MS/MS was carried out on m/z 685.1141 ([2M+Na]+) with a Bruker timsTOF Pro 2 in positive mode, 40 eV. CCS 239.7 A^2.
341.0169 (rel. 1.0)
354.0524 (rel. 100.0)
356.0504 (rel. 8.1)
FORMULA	C15H13N3O4S
